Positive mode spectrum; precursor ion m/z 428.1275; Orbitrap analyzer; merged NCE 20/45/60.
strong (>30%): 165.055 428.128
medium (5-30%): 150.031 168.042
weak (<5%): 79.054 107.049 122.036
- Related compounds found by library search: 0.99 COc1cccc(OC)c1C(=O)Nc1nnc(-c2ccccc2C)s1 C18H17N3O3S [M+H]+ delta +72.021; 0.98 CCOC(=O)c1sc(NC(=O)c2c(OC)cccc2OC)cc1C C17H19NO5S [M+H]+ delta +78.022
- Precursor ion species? [M+H]+
- Uncharged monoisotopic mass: 427.1202
- Based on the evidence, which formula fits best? C21H21N3O5S
- Major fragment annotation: 165.055 C9H9O3+; 150.031 C8H6O3+; 122.036 C7H6O2+
- Structure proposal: CCS(=O)(=O)c1ccc(-c2ccc(NC(=O)c3c(OC)cccc3OC)cc2)nn1
- Common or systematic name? N-(4-(6-(ethylsulfonyl)pyridazin-3-yl)phenyl)-2,6-dimethoxybenzamide
